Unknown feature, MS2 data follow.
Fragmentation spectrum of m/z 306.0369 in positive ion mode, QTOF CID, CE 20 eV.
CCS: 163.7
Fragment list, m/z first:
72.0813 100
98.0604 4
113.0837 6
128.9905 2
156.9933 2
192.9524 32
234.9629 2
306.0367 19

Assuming [M+H]+, subtracting the adduct gives 306.0369 - 1.0073 = 305.0296 Da for the neutral.
Mass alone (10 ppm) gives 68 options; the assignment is C12H13ClFNO3S, error +2.5 ppm, RDBE 6.
Top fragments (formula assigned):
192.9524 C6H3ClFO2S+, loss of C6H11NO
113.0837 C6H11NO+, loss of C6H3ClFO2S
98.0604 C5H8NO+, loss of C7H6ClFO2S
72.0813 C4H10N+, loss of C8H4ClFO3S
Fragments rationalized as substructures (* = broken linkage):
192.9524 *S(=O)(=O)c1ccc(F)c(Cl)c1
113.0837 *CC(=O)N(C)C1CC1
98.0604 *C(=O)N(C)C1CC1
72.0813 *N(C)C1CC1
What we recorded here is 2-(3-chloro-4-fluorobenzenesulfonyl)-N-cyclopropyl-N-methylacetamide, with formula C12H13ClFNO3S and SMILES CN(C(=O)CS(=O)(=O)c1ccc(F)c(Cl)c1)C1CC1.
